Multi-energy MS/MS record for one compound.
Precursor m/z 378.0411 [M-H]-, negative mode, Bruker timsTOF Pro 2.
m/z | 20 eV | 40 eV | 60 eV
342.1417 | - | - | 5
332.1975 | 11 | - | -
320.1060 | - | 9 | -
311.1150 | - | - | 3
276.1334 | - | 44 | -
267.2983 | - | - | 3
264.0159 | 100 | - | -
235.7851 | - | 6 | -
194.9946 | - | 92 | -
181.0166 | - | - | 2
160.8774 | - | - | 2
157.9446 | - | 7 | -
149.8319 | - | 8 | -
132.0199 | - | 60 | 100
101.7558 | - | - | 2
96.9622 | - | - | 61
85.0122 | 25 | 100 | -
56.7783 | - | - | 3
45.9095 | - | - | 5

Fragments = 264.0159 C9H6ClF3N3O-, 194.9946 C6H3ClF3N2-
Formula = C13H13ClF3N5OS
Name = N-(2-{[3-chloro-5-(trifluoromethyl)pyridin-2-yl]amino}ethyl)-4-ethyl-1,2,3-thiadiazole-5-carboxamide
Smiles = CCc1nnsc1C(=O)NCCNc1ncc(C(F)(F)F)cc1Cl
